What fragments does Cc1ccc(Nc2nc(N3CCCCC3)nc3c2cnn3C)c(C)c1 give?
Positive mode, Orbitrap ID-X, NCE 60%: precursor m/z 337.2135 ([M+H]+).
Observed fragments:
69.0694 11 C5H9+
84.0802 11 C5H10N+
105.0694 9 C8H9+
111.0910 6
130.0645 15
191.1284 8
226.1212 6
227.1287 15
237.1004 13 C13H11N5+
252.1238 100 C14H14N5+
254.1394 6 C14H16N5+
269.1503 25 C14H17N6+
281.1508 45 C15H17N6+
307.1660 34 C17H19N6+
335.1973 44
337.2131 55 C19H25N6+
